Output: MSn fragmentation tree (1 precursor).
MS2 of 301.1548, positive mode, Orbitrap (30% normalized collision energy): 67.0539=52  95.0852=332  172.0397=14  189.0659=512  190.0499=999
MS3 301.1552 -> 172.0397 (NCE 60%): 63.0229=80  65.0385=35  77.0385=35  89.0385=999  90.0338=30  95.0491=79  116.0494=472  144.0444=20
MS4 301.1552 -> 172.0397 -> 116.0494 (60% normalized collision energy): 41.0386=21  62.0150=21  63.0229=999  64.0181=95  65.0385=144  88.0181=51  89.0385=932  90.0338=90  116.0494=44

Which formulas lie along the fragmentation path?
C17H21N2O3+ -(C7H15NO)-> C10H6NO2+ -(C2O2)-> C8H6N+
Which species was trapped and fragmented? [M+H]+. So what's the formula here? C17H20N2O3. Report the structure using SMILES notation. O=C(NC1CCC(CO)CC1)c1coc(-c2ccccc2)n1.
